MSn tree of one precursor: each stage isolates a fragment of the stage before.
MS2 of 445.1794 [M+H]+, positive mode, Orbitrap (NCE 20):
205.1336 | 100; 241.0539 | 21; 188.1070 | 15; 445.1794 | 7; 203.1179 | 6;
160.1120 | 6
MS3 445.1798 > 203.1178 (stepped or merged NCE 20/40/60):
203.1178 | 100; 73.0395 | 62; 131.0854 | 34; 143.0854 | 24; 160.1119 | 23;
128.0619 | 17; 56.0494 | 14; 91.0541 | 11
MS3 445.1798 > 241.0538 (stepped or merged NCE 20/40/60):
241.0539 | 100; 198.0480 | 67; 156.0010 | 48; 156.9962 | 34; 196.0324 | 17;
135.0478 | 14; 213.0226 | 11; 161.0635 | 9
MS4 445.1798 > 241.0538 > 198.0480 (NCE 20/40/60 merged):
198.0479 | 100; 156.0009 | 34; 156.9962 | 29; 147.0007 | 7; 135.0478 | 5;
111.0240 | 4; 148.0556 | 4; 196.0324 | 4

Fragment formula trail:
C23H27ClFN4O2+ -(C11H12ClFN2O)-> C12H15N2O+
C23H27ClFN4O2+ -(C12H16N2O)-> C11H11ClFN2O+ -(CHNO)-> C10H10ClFN+
formula	C23H26ClFN4O2
smiles	NC(=O)C1(c2ccccc2)CCN(C(=O)NC2CCN(c3ccc(Cl)c(F)c3)C2)CC1
